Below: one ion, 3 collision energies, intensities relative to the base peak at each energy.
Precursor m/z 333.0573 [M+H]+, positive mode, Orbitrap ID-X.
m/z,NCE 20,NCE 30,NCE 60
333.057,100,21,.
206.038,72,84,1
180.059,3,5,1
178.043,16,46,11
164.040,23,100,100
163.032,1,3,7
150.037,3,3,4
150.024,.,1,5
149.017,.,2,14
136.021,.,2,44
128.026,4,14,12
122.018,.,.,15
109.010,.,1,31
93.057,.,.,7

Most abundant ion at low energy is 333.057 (C15H14ClN4OS+); at high energy it is 164.040 (C8H8N2S+).
Main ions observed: 206.038 C9H8N3OS+; 178.043 C8H8N3S+; 164.040 C8H8N2S+; 149.017 C7H5N2S+; 128.026 C6H7ClN+. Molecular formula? C15H13ClN4OS. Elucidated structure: Cn1c(=NNC(=O)Nc2ccc(Cl)cc2)sc2ccccc21.
